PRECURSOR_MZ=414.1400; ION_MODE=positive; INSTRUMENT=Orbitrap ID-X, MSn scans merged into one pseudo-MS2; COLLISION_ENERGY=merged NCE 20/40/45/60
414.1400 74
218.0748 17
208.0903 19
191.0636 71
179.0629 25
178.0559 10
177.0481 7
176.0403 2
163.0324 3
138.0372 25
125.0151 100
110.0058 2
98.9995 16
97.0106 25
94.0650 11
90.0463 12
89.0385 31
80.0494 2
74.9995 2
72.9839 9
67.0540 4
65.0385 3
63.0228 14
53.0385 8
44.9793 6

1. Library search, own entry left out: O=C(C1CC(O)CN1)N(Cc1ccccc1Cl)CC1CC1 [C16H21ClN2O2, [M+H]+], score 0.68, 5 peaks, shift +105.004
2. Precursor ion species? [M+H]+
3. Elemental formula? C22H24ClN3OS
4. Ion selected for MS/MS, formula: C22H25ClN3OS+
5. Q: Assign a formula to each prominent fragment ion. 191.0636 C10H11N2S+, 125.0151 C7H6Cl+, 89.0385 C7H5+
6. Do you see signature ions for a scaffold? 125.0151 = chlorobenzyl
7. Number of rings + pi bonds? 12
8. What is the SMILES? Cn1cc(-c2cccs2)nc1CCNC(=O)C1(c2ccc(Cl)cc2)CCCC1
